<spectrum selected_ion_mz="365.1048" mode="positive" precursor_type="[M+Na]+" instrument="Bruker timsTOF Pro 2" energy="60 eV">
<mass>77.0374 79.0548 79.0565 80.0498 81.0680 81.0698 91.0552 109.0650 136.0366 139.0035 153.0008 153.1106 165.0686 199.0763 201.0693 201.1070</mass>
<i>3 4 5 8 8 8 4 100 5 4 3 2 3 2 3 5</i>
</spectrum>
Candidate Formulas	C11H17F3N4O5 (+1.4 ppm), C17H18N4O2S (+1.6 ppm), C9H19F5N4O2S (+2.0 ppm), C14H20Cl2N6 (+8.6 ppm); 79 CHNOPSFCl formulas within 10 ppm
Formula	C17H18N4O2S
Precursor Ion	C17H18N4NaO2S+
Rdbe	11
Groups	urea, benzene ring, furan
Name	1-[1-(5-methylfuran-2-yl)ethyl]-3-[(5-phenyl-1,3,4-thiadiazol-2-yl)methyl]urea
Smiles	Cc1ccc(C(C)NC(=O)NCc2nnc(-c3ccccc3)s2)o1
